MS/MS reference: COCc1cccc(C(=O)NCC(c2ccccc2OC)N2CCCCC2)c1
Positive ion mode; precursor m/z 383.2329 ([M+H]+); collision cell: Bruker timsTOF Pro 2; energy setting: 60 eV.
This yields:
77.039 = 0.09 <C6H5+>
86.096 = 0.05 <C5H12N+>
89.039 = 1.00 <C7H5+>
91.055 = 0.18 <C7H7+>
119.050 = 0.16 <C8H7O+>
121.065 = 0.44 <C8H9O+>
149.060 = 0.73 <C9H9O2+>
